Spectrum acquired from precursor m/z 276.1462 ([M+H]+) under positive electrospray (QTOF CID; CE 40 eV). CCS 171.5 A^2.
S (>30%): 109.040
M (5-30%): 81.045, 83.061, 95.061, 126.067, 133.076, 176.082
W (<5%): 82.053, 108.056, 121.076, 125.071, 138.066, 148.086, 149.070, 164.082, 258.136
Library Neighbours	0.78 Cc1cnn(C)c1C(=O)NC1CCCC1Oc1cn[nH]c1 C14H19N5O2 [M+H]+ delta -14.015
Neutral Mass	275.1382
Formula	C13H17N5O2
Precursor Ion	C13H18N5O2+
Fragments	176.082 C9H10N3O+, 133.076 C8H9N2+, 126.067 C5H8N3O+, 109.040 C5H5N2O+, 95.061 C5H7N2+, 83.061 C4H7N2+, 82.053 C4H6N2+, 81.045 C4H5N2+
Smiles	Cn1cc(C2OCCC2NC(=O)c2cncn2C)cn1
